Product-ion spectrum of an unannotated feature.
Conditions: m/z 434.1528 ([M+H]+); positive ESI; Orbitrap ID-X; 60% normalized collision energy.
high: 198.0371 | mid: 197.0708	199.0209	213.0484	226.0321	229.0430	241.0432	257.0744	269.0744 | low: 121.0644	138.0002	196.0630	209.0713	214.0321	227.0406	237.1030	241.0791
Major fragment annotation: 241.0432 C13H9N2OS+, 229.0430 C12H9N2OS+, 198.0371 C12H8NS+. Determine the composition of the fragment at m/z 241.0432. C13H9N2OS+. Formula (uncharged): C24H23N3O3S. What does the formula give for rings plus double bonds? 15. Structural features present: amide, lactam, benzene ring, pyridine. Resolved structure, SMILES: CCN1C(=O)c2cccnc2Sc2cc(CNC(=O)COc3cccc(C)c3)ccc21. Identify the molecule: N-[(6-ETHYL-5-OXO-5,6-DIHYDROPYRIDO[2,3-B][1,5]BENZOTHIAZEPIN-9-YL)METHYL]-2-(3-METHYLPHENOXY)ACETAMIDE.
